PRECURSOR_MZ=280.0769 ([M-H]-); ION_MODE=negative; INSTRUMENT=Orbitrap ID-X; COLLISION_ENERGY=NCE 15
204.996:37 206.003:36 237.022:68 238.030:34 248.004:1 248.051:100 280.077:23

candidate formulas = C12H12F5NO (+1.0 ppm), C7H10F3N7O2 (-2.2 ppm), C6H14F3N3O6 (+2.5 ppm), C12H15N3O3S (+2.7 ppm), C10H20NO4PS (-3.2 ppm); 17 CHNOPSFCl formulas within 5 ppm
formula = C12H15N3O3S
fragments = 248.051 C11H10N3O2S-, 238.030 C9H8N3O3S-, 237.022 C9H7N3O3S-, 206.003 C8H4N3O2S-
class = Benzimidazoles
groups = methoxy, carbamate, benzene ring, imidazole
smiles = CCC[S+]([O-])c1ccc2nc(NC(=O)OC)[nH]c2c1
name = Ricobendazole
reported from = Penicillium solitum
